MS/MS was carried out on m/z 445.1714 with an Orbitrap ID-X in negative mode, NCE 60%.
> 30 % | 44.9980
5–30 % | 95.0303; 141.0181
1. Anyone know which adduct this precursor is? [M+HCOO]-
2. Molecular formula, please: C21H25FN4OS
3. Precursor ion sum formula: C22H26FN4O3S-
4. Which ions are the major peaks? 141.0181 C7H6FS-; 95.0303 C6H4F-
5. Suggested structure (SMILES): O=C(CSc1ccc(F)cc1)NC1CCN(c2cc3c(nn2)CCCC3)CC1
